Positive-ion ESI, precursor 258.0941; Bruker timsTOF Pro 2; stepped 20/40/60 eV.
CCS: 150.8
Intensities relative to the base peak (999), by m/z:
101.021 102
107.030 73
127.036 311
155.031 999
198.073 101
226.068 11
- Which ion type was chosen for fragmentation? [M+H]+
- What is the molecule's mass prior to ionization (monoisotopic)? 257.0863
- Best-matching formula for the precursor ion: C12H14F2NO3+
- Annotate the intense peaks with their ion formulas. 198.073 C10H10F2NO+, 155.031 C8H5F2O+, 127.036 C7H5F2+
- Which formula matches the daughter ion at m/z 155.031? C8H5F2O+
- What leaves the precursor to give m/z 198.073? C2H4O2
- Anyone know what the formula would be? C12H13F2NO3
- How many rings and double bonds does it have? 6
- Substructures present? ester, amide, methoxy, benzene ring, aryl fluoride
- Proposed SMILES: c1(F)cc(F)c(C)cc1C(=O)NC(C)C(=O)OC
